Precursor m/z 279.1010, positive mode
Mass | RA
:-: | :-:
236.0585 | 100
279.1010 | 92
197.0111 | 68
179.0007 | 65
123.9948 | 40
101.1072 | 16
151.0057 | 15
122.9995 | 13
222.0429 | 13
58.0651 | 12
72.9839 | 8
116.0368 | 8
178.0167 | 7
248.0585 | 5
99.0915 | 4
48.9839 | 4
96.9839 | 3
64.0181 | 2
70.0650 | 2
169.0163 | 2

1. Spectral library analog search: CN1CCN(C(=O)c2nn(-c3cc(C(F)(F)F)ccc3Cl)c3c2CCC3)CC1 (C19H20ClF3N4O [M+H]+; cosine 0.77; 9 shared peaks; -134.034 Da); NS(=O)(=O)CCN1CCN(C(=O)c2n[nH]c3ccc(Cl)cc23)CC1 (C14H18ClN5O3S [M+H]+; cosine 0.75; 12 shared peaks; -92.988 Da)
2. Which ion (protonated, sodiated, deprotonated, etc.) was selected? [M+H]+
3. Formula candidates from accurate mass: C6H14F4N6S (+0.2 ppm), C8H12F2N6O3 (-0.6 ppm), C13H15ClN4O (+1.0 ppm); 17 CHNOPSFCl formulas within 5 ppm
4. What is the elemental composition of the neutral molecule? C13H15ClN4O
5. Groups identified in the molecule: amide; tertiary amine; benzene ring; piperazine; pyrazole; aryl chloride
6. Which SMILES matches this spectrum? CN1CCN(C(=O)c2n[nH]c3ccc(Cl)cc23)CC1
7. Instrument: Orbitrap ID-X, MSn scans merged into one pseudo-MS2
8. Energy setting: stepped or merged NCE 20/30/40/60
